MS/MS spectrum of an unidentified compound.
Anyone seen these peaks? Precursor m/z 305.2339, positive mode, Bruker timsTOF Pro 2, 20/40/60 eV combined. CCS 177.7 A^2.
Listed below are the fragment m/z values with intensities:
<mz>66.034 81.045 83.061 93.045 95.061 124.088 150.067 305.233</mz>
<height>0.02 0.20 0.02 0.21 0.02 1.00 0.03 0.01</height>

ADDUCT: [M+H]+
FORMULA: C17H28N4O
SMILES: CC(C)CC1(CNC(=O)N(C)Cc2cnccn2)CCCC1
